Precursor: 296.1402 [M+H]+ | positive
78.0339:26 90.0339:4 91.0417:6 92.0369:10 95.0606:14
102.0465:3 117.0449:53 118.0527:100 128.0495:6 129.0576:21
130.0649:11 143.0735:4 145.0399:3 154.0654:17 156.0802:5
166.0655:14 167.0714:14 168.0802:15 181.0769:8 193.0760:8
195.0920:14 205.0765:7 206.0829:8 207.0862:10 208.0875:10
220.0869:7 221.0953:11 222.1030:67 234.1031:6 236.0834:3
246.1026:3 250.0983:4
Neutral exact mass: 295.1321. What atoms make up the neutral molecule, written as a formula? C17H17N3O2. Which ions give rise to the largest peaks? 222.1030 C14H12N3+; 130.0649 C9H8N+; 129.0576 C9H7N+; 118.0527 C7H6N2+; 117.0449 C7H5N2+. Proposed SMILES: COCCc1ccccc1NC(=O)c1ccc2nccn2c1. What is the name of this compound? N-[2-(2-methoxyethyl)phenyl]imidazo[1,2-a]pyridine-6-carboxamide. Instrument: Bruker timsTOF Pro 2. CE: 60 eV. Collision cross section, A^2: 173.7.
